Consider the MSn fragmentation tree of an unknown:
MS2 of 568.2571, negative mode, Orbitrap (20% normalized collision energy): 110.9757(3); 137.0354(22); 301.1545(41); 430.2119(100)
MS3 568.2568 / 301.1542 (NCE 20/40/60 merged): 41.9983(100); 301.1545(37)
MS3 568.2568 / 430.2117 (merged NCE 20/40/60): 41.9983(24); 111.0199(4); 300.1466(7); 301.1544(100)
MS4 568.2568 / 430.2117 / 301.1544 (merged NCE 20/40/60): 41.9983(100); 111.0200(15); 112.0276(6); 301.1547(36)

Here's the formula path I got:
C32H34N5O5-, minus C15H13N3O2 gives C17H21N2O3-
C32H34N5O5-, minus C6H6N2O2 gives C26H28N3O3-, minus C9H7N gives C17H21N2O3-
1. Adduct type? [M-H]-
2. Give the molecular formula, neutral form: C32H35N5O5
3. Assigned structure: COc1ccc(C2(CNC(=O)C(Cc3c[nH]c4ccccc34)NC(=O)Nc3ccc([N+](=O)[O-])cc3)CCCCC2)cc1
4. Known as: ML-18
